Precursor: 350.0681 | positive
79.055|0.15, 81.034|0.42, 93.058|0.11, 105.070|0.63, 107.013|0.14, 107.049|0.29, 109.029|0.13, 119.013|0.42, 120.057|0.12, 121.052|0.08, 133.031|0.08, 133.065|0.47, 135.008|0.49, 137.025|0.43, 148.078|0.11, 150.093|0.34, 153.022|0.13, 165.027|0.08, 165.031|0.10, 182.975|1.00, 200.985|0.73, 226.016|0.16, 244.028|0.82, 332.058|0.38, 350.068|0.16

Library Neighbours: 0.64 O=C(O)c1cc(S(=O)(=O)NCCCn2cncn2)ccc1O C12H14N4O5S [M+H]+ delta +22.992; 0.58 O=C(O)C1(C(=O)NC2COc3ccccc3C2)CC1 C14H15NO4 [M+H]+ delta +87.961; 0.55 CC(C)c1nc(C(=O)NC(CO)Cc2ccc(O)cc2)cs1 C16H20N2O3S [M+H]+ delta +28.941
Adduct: [M+H]+
Candidate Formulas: C13H12F4N3O2P (+1.4 ppm), C16H15NO6S (-3.4 ppm), C14H18Cl2FN3S (+7.4 ppm), C10H17ClFNO9 (+9.3 ppm); 101 CHNOPSFCl formulas within 10 ppm
Formula: C16H15NO6S
Fragments: 244.028 C9H10NO5S+, 200.985 C7H5O5S+, 182.975 C7H3O4S+
Rdbe: 10
Groups: carboxylic acid; phenol; sulfonamide; benzene ring
Smiles: O=C(O)c1cc(S(=O)(=O)N2CCOc3ccccc3C2)ccc1O
Instrument: Bruker timsTOF Pro 2
Collision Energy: 20/40/60 eV combined
Ccs: 175.1
